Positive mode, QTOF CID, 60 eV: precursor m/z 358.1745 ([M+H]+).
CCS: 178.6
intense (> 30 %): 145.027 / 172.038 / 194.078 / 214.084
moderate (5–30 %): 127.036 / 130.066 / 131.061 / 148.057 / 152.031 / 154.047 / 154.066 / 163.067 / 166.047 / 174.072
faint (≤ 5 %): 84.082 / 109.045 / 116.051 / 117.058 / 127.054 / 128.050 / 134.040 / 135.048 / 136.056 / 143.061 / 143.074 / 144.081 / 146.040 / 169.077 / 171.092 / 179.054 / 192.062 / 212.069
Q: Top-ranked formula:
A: C17H22F3N3O2
Q: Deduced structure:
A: O=C(NC1CCN(c2ccccc2C(F)(F)F)C1)NC1(CO)CCC1
